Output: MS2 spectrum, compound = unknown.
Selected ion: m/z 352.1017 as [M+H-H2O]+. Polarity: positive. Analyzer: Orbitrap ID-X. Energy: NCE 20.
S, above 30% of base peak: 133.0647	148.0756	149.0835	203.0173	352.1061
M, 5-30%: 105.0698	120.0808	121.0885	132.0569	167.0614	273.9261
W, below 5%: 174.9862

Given [M+H-H2O]+, one obtains M = 352.1017 + 17.0033 = 369.1050 Da.
Only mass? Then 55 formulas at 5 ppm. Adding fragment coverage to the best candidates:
C10H20N5O8P +0.1 ppm, 98%
C11H20ClN5O7 -0.4 ppm, 98%
C10H20FN7O3S2 -0.9 ppm, 98%
C17H20FNO5S +1.0 ppm, 98%
C16H18F2N3O3P -1.1 ppm, 98%
Fragment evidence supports C17H20FNO5S and C10H20N5O8P equally; accepted formula C17H20FNO5S at +1.0 ppm with RDBE 8.
Main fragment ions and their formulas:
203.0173 C8H8FO3S+, loss of C9H11NO
174.9862 C6H4FO3S+, loss of C11H15NO
149.0835 C9H11NO+, loss of C8H8FO3S
148.0756 C9H10NO+, loss of C8H9FO3S
133.0647 C9H9O+, loss of C8H10FNO3S
132.0569 C9H8O+, loss of C8H11FNO3S
121.0885 C8H11N+, loss of C9H8FO4S
120.0808 C8H10N+, loss of C9H9FO4S
105.0698 C8H9+, loss of C9H10FNO4S
Observed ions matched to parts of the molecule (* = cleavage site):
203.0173 *S(=O)(=O)c1ccc(OCC)c(F)c1
174.9862 *Oc1ccc(S(*)(=O)=O)cc1F
149.0835 *NCC(*)(c1ccco1)C1CC1
148.0756 *NCC(*)(c1ccco1)C1CC1
Record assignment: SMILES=CCOc1ccc(S(=O)(=O)NCC(O)(c2ccco2)C2CC2)cc1F; formula=C17H20FNO5S
